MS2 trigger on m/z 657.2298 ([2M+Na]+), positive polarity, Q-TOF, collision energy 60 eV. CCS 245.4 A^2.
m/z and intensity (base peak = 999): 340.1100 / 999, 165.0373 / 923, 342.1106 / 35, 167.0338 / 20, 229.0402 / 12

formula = C16H19N3O2S
fragments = 165.0373 C9H9OS+
smiles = Cc1nc(C2CCCN2C(=O)c2cc3c(s2)CCCC3)no1
name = 5-methyl-3-[1-(4,5,6,7-tetrahydro-1-benzothiophene-2-carbonyl)pyrrolidin-2-yl]-1,2,4-oxadiazole
